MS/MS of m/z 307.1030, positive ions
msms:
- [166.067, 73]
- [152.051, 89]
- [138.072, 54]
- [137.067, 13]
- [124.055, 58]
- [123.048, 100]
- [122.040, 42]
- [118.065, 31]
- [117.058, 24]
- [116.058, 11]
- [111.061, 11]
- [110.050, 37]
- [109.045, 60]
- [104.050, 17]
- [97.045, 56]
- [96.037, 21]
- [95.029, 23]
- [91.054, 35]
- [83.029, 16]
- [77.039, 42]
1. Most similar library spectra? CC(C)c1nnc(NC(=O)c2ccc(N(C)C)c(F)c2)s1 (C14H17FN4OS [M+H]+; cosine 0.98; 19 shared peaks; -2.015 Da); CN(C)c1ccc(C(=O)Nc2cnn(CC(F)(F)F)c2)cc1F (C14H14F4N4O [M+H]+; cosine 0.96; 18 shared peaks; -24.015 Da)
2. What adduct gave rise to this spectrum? [M+H]+
3. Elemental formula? C14H15FN4OS
4. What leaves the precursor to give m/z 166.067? C5H7N3S
5. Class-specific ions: 109.045 = fluorobenzyl; 77.039 = phenyl
6. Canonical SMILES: s1c(NC(=O)c2ccc(N(C)C)c(F)c2)nnc1C1CC1
7. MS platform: Bruker timsTOF Pro 2
8. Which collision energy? 60 eV
9. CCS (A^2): 172.3
